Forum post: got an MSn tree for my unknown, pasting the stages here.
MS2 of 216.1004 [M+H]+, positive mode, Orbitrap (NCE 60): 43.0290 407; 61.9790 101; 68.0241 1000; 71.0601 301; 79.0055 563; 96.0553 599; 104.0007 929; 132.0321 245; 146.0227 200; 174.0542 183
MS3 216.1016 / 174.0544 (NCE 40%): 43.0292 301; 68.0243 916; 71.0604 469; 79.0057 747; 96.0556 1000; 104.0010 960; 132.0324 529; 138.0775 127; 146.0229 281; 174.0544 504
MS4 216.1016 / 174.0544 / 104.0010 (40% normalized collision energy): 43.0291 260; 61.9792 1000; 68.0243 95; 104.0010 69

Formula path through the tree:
C8H15ClN5+, minus C3H6 gives C5H9ClN5+
Question: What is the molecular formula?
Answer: C8H14ClN5
Question: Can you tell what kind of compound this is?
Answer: 1,3,5-triazines
Question: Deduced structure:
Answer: CCNc1nc(Cl)nc(NC(C)C)n1
Question: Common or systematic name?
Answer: atrazine
